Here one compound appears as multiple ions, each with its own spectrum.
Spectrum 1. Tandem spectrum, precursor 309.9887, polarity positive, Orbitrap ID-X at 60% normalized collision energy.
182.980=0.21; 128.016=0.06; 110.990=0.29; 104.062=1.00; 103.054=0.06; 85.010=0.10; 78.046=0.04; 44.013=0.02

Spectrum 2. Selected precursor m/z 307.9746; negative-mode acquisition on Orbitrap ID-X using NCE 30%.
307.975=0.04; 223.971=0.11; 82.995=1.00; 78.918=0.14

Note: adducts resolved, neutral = 308.9814 from 309.9887 as [M+H]+; 308.9819 from 307.9746 as [M-H]-.
1. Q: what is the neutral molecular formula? C13H12BrNOS
2. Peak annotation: from the [M+H]+ precursor, 182.980 C8H8Br+, 110.990 C5H3OS+, 104.062 C8H8+, 103.054 C8H7+, 85.010 C4H5S+
3. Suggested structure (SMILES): C(=O)(NC(C)c1ccc(Br)cc1)c1cccs1
